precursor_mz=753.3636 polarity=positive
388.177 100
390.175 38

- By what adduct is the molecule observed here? [2M+Na]+
- Monoisotopic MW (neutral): 365.1870
- Molecular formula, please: C19H28ClN3O2
- Instrument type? Bruker timsTOF Pro 2
- CE: 40 eV
- CCS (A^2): 273.7
